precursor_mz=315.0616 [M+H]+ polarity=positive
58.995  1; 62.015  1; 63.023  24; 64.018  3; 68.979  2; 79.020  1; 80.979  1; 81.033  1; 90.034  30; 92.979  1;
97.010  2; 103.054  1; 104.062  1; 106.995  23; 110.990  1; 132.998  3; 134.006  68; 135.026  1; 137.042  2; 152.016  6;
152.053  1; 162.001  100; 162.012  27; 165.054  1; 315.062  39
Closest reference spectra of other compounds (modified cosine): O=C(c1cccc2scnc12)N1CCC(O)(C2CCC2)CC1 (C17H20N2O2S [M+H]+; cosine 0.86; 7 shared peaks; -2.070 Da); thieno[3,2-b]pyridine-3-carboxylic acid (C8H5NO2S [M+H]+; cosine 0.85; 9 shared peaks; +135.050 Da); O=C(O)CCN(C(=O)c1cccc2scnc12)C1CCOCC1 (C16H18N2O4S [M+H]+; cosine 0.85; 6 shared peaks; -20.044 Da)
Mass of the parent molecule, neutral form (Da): 314.0548
So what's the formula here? C16H14N2OS2
Assigned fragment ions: 162.001 C8H4NOS+, 152.016 C7H6NOS+, 134.006 C7H4NS+, 106.995 C6H3S+
Substructures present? amide, benzene ring, pyrrolidine, thiophene, thiazole
What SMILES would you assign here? c1(C2CCN(C(=O)c3ccc4ncsc4c3)C2)ccsc1
MS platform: Orbitrap ID-X, MSn scans merged into one pseudo-MS2
Energy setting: stepped or merged NCE 20/30/40/60
